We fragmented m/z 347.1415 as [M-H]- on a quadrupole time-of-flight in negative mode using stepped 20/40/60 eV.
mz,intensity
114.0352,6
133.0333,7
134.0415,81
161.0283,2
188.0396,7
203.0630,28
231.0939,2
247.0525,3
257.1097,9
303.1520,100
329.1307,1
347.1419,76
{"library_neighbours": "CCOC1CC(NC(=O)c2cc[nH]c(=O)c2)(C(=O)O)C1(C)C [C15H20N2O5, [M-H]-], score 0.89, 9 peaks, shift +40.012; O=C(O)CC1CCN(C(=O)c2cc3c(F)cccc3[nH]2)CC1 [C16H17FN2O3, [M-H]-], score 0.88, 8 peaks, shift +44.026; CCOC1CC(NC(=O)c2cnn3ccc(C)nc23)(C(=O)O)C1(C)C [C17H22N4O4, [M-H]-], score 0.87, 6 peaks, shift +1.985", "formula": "C18H21FN2O4", "groups": "carboxylic acid, amide, benzene ring, indole, aryl fluoride", "smiles": "C1(C)(C)C(OCC)CC1(NC(=O)c1cc2cc(F)ccc2[nH]1)C(=O)O"}
